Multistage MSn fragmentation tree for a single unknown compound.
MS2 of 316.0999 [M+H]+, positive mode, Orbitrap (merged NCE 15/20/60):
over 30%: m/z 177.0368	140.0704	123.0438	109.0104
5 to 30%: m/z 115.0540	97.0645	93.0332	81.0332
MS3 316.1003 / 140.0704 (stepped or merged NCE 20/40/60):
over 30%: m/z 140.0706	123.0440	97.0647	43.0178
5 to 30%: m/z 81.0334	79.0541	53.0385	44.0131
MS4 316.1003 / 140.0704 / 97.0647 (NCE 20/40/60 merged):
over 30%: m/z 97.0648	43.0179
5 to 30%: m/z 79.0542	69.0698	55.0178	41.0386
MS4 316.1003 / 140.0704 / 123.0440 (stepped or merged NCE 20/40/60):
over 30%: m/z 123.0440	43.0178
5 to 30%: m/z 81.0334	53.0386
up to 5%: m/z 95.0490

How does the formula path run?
C17H18NO3S+, minus C10H8OS gives C7H10NO2+, minus CHNO gives C6H9O+
C17H18NO3S+, minus C10H8OS gives C7H10NO2+, minus H3N gives C7H7O2+
Question: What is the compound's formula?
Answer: C17H17NO3S
Question: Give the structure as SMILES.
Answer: Cc1cc(C(=O)NCC(c2ccsc2)c2ccco2)c(C)o1
